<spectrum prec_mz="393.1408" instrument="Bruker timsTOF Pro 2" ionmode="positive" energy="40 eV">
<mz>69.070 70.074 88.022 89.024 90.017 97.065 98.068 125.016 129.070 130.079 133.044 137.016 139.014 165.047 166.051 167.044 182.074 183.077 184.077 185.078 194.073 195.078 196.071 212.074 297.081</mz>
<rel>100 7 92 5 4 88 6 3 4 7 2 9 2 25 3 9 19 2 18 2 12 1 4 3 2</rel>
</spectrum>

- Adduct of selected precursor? [M+H]+
- Identify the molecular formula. C20H25ClN2O2S
- Translate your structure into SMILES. O=C(NCC1(c2ccc(Cl)cc2)CC1)C1CSCN1C(=O)C1CCCC1
